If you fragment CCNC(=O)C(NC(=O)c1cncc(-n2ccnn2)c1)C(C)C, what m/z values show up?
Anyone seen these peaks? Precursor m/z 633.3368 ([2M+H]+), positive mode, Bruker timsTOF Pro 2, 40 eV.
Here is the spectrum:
mz = { 72.0826, 145.0395, 216.1141, 244.1195, 272.1141, 299.1606, 317.1724 };
RelativeIntensity = { 33, 190, 914, 1000, 484, 33, 274 };
Collision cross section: 245.4
